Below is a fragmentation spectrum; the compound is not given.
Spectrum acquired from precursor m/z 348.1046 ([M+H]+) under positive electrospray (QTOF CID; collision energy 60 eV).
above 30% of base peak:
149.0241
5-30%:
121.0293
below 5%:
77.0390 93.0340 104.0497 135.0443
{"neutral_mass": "347.0969", "precursor_ion": "C18H16F2NO4+", "formula": "C18H15F2NO4", "rdbe": "11", "groups": "amide; alcohol; benzene ring; pyrrolidine; aryl fluoride", "smiles": "O=C(c1cccc2c1OCO2)N1CC(O)CC1c1cc(F)ccc1F"}
